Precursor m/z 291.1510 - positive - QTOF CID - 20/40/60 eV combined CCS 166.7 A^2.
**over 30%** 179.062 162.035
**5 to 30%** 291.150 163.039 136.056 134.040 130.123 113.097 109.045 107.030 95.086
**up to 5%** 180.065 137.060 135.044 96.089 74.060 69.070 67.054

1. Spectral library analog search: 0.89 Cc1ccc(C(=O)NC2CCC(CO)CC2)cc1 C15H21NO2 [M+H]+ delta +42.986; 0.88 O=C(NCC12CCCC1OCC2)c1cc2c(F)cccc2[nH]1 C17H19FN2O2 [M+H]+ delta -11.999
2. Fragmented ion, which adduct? [M+H]+
3. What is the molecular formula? C16H19FN2O2
4. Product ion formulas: 179.062 C9H8FN2O+; 162.035 C9H5FNO+; 134.040 C8H5FN+
5. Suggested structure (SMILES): CC1(C)CC(NC(=O)c2c[nH]c3cc(F)ccc23)CCO1
